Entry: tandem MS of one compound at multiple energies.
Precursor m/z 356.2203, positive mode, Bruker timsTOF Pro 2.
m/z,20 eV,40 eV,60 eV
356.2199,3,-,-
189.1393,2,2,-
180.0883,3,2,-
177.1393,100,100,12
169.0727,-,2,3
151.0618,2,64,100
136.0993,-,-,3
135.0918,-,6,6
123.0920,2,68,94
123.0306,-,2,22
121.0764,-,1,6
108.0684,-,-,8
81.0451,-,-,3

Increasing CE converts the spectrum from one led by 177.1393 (C11H17N2+) to one led by 151.0618 (C6H7N4O+).
adduct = [M+H]+
fragments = 177.1393 C11H17N2+; 151.0618 C6H7N4O+; 123.0920 C7H11N2+; 123.0306 C4H3N4O+
formula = C18H25N7O
smiles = CC1(C)CN(C(=O)c2nc3n(n2)CCCN3)C1c1nccn1CC1CC1
